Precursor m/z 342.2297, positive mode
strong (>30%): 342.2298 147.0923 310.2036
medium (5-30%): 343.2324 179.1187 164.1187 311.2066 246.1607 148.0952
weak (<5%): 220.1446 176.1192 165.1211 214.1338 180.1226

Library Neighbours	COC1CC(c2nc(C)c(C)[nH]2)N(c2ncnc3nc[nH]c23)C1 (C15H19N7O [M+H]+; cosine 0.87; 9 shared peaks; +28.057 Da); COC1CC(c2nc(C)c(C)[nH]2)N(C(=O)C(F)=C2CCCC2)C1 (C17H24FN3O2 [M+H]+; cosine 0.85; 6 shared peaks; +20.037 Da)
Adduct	[M+H]+
Candidate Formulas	C19H27N5O (+2.5 ppm), C19H35NS2 (+3.9 ppm), C14H33FN3O3P (-5.7 ppm); 17 CHNOPSFCl formulas within 10 ppm
Formula	C19H27N5O
Fragments	310.2036 C18H24N5+; 179.1187 C10H15N2O+; 147.0923 C9H11N2+
Neutral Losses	CH4O (methanol) to 310.2036
Groups	methoxy, pyrrolidine, imidazole, pyrimidine
Smiles	COC1CC(c2nc(C)c(C)[nH]2)N(c2nc(C)nc3c2CCCC3)C1
Instrument	Bruker timsTOF Pro 2
Collision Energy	20 eV
Ccs	185.6
